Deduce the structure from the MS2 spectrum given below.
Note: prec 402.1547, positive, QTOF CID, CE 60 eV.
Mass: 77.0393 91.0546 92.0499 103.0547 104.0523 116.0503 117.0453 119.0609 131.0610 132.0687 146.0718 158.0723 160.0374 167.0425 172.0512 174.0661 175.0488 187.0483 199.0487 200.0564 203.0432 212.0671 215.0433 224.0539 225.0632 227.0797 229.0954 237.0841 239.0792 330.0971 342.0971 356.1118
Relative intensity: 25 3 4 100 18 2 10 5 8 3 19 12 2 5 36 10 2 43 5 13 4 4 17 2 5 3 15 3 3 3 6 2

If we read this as [M+H]+, the neutral should be 402.1547 - 1.0073 = 401.1474 Da.
Got 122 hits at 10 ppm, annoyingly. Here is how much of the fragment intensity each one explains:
C17H19F4N5O2 -0.2 ppm, 100%
C19H23ClF3N3O -1.9 ppm, 100%
C20H18F3N5O +2.7 ppm, 100%
Fragment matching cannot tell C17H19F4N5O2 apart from C20H18F3N5O; the correct formula is C20H18F3N5O (+2.7 ppm, RDBE 13).
Fragment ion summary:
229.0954 C11H12F3N2+, loss of C9H7N3O
215.0433 C9H6F3N2O+, loss of C11H13N3
187.0483 C8H6F3N2+, loss of C12H13N3O
172.0512 C9H6N3O+, loss of C11H13F3N2
146.0718 C8H8N3+, loss of C12H11F3N2O
Cleavage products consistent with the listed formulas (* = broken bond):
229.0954 *Nc1cc(C(F)(F)F)ccc1N1CCCC1
172.0512 *C(=O)c1ncn(-c2ccccc2)n1
146.0718 *c1ncn(-c2ccccc2)n1
Taken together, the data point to O=C(Nc1cc(C(F)(F)F)ccc1N1CCCC1)c1ncn(-c2ccccc2)n1 (C20H18F3N5O).
